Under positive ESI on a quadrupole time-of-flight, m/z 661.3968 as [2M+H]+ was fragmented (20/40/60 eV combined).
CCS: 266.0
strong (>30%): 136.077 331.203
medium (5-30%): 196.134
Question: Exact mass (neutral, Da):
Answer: 330.1943
Question: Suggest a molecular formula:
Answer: C19H26N2O3
Question: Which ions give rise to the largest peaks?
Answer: 331.203 C19H27N2O3+; 196.134 C11H18NO2+; 136.077 C8H10NO+
Question: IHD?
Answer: 8
Question: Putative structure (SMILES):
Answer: COc1ccccc1N1CC(C(=O)NC2CCC(C)CC2)CC1=O
